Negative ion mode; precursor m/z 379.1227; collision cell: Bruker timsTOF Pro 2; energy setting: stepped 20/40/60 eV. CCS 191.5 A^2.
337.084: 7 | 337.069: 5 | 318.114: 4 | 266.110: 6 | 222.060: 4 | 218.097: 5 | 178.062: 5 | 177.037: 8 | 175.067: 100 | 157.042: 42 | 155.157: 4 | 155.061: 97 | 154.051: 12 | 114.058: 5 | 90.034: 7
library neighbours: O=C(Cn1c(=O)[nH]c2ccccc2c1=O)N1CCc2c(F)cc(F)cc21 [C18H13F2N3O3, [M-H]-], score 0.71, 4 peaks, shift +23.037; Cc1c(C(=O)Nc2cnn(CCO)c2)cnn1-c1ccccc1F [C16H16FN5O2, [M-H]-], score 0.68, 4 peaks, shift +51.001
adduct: [M+HCOO]-
candidate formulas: C16H16F2N4O2 (+1.1 ppm), C13H20ClF5N2 (+2.9 ppm), C11H19FN6O3S (+6.5 ppm); 70 CHNOPSFCl formulas within 10 ppm
formula: C16H16F2N4O2
fragments: 178.062 C8H8N3O2-; 175.067 C10H8FN2-; 157.042 C6H6FN2O2-; 155.061 C10H7N2-
groups: amide, benzene ring, pyrrolidine, pyrazole, aryl fluoride
smiles: Cc1c(C(=O)N2CC(F)CC2C(N)=O)cnn1-c1ccccc1F
